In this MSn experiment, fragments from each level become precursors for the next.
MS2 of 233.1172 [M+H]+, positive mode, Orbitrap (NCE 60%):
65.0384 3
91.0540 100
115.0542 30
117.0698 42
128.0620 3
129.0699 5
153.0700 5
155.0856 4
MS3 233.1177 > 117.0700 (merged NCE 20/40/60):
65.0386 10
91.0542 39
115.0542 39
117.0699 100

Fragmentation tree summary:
C14H17O3+ -(C5H8O3)-> C9H9+
Give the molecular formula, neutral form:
C14H16O3
What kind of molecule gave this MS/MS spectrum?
Phenylpropanoids and polyketides > Kavalactones
State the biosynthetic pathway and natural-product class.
Shikimates and Phenylpropanoids / Styrylpyrones / Kavalactones and derivatives
Proposed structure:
COC1=CC(=O)OC(CCc2ccccc2)C1
Putative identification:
Dihydrokavain
Taxonomic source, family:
Piperaceae
